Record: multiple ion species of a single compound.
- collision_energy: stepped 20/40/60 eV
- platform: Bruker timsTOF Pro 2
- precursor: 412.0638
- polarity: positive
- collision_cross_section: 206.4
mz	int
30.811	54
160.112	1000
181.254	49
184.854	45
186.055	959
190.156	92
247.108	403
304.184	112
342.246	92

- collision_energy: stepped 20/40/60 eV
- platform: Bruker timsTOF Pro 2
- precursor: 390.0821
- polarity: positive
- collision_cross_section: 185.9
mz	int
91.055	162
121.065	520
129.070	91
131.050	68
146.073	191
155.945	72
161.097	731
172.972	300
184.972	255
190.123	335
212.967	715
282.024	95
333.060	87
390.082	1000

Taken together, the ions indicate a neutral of 389.0746 from 412.0638 as [M+Na]+, 389.0748 from 390.0821 as [M+H]+.
Question: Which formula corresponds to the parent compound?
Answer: C18H20BrN3O2
Question: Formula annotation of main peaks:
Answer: from the [M+Na]+ precursor, 186.055 C11H8NO2+, 160.112 C11H14N+
Question: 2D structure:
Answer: COc1ccc(C2CCCN2CC(=O)Nc2ccc(Br)cn2)cc1
